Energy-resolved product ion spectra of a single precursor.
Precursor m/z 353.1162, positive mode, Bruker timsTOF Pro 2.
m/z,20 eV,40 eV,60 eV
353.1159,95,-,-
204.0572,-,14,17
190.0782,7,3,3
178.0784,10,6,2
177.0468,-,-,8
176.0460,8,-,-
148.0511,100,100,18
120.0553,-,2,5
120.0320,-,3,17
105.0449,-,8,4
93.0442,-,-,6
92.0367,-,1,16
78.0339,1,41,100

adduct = [M+H]+
fragments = 204.0572 C10H7FN3O+; 178.0784 C9H9FN3+
formula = C17H13FN6O2
smiles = n12ccccc1nn(CC(=O)Nc1ccc(-n3cccn3)c(F)c1)c2=O
